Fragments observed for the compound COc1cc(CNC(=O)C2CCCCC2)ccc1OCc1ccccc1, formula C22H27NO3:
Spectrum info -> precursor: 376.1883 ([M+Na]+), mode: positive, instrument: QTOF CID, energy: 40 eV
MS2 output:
strong (>30%): 284.1268 285.1351
medium (5-30%): 249.0912 256.1305
weak (<5%): 249.0856 255.1242 256.1386 270.1115
Collision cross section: 185.8
